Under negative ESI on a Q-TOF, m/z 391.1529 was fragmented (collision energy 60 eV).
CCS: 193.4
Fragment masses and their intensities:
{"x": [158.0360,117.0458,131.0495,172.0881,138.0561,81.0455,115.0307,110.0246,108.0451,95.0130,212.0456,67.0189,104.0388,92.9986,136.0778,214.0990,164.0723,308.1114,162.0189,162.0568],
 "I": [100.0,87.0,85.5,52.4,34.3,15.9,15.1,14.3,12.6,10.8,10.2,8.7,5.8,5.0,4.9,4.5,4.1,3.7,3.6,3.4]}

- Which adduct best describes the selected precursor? [M-H]-
- Dominant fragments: 138.0561 C7H8NO2-; 131.0495 C9H7O-; 110.0246 C5H4NO2-; 108.0451 C6H6NO-; 104.0388 C6H4N2-; 95.0130 C5H3O2-; 81.0455 C4H5N2-; 67.0189 C4H3O-
- Anyone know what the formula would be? C20H20N6O3
- Groups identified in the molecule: amide; benzene ring; pyrrolidine; furan
- Name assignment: (2S)-N-[3-(1-cyclopropyl-1H-1,2,3,4-tetrazol-5-yl)phenyl]-1-(furan-2-carbonyl)pyrrolidine-2-carboxamide
- Identify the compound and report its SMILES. O=C(Nc1cccc(-c2nnnn2C2CC2)c1)C1CCCN1C(=O)c1ccco1
